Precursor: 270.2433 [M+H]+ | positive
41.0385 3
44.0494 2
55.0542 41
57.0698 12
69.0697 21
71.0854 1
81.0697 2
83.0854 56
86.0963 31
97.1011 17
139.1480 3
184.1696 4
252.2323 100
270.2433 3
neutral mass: 269.2355
formula: C16H31NO2
neutral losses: H2O (water) to 252.2323
smiles: CCCCC1CCC(C(=O)NCC(C)(O)CC)CC1
instrument: Orbitrap ID-X, MSn scans merged into one pseudo-MS2
collision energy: NCE 15/20/40/60 merged
